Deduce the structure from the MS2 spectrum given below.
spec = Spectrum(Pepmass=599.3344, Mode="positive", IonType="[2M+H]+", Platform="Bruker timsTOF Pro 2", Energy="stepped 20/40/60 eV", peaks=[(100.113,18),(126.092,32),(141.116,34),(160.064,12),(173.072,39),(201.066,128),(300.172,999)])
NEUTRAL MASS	299.1634
PRECURSOR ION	C34H43N6O4+
FRAGMENTS	300.172 C17H22N3O2+; 201.066 C11H9N2O2+; 173.072 C10H9N2O+; 126.092 C7H12NO+
FORMULA	C17H21N3O2
RDBE	9
GROUPS	amide, benzene ring, piperidine, pyrazole
SMILES	CC1CCN(C(=O)COc2ccc(-n3cccn3)cc2)CC1
